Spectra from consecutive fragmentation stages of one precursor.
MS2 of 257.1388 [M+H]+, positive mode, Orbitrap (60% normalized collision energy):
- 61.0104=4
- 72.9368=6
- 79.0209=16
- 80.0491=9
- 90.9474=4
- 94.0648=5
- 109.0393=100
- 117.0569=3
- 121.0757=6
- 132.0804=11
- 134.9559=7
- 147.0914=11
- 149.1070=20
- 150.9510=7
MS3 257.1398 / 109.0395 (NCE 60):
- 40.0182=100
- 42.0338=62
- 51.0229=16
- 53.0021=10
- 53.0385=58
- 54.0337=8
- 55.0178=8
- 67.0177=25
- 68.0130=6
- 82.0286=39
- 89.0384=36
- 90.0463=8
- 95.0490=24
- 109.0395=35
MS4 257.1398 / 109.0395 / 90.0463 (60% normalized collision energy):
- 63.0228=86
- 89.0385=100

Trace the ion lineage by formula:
C14H17N4O+, minus C9H12N2 gives C5H5N2O+
What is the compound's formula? C14H16N4O
Enter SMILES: [nH]1ncc(C(=O)N2CCCC2c2cccnc2)c1C
